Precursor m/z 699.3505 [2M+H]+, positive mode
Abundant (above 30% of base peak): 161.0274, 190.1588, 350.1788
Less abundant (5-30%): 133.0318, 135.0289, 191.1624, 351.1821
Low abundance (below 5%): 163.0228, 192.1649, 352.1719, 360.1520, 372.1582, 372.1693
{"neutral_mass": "349.1712", "formula": "C19H27NO3S", "fragments": "350.1788 C19H28NO3S+, 190.1588 C13H20N+, 161.0274 C6H9O3S+, 133.0318 C5H9O2S+", "rdbe": "7", "name": "4-[4-(3,5-dimethylphenyl)piperidine-1-carbonyl]-1lambda6-thiane-1,1-dione", "smiles": "Cc1cc(C)cc(C2CCN(C(=O)C3CCS(=O)(=O)CC3)CC2)c1", "instrument": "Bruker timsTOF Pro 2", "collision_energy": "60 eV", "ccs": "280.4"}
